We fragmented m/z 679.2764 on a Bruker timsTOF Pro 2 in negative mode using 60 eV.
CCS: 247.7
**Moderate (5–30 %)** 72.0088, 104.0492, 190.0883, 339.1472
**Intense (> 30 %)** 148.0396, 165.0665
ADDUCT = [2M-H]-
FORMULA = C19H20N2O4
RDBE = 11
GROUPS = carboxylic acid, amide, benzene ring, pyridine
NAME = 2-[2-(3,4-dihydro-2H-1-benzopyran-6-yl)acetamido]-3-(pyridin-4-yl)propanoic acid
SMILES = O=C(Cc1ccc2c(c1)CCCO2)NC(Cc1ccncc1)C(=O)O
